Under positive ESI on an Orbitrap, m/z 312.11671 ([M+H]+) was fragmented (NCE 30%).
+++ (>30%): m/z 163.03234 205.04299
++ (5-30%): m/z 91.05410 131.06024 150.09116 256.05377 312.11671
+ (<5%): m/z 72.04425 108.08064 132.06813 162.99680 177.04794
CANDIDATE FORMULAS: C11H16F3N3O4 (+0.5 ppm), C17H17N3OS (+0.6 ppm), C15H19FNO3P (+2.5 ppm), C6H17ClF3N7O2 (+3.2 ppm); 19 CHNOPSFCl formulas within 5 ppm
FORMULA: C17H17N3OS
RDBE: 11
GROUPS: amide; thioether; benzene ring; imidazole
SMILES: c12ccccc1nc(CSCC(=O)NCc1ccccc1)[nH]2
